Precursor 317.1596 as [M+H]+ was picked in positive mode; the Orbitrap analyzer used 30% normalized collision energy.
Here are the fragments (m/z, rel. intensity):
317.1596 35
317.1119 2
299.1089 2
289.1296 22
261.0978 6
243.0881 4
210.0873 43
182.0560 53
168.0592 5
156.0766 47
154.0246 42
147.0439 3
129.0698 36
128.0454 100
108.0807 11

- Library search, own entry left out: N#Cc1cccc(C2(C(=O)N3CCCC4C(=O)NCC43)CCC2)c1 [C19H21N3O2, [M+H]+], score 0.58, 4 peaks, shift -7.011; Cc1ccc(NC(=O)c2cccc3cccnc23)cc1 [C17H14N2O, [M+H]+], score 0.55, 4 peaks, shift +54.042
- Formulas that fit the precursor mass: C10H25ClN4O5 (+3.1 ppm), C9H25N4O6P (+3.6 ppm), C16H20N4O3 (-3.8 ppm), C12H16N10O (+4.6 ppm); 21 CHNOPSFCl formulas within 5 ppm
- State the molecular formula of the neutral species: C16H20N4O3
- Write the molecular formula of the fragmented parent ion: C16H21N4O3+
- Write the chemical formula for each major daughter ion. 289.1296 C14H17N4O3+; 261.0978 C12H13N4O3+; 243.0881 C12H11N4O2+; 210.0873 C9H12N3O3+; 182.0560 C7H8N3O3+; 156.0766 C6H10N3O2+; 108.0807 C7H10N+
- Can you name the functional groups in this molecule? urea; benzene ring; pyrimidine
- Canonical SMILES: c1ccc(NC(=O)Nc2cnc(OCC)nc2OCC)c(C)c1
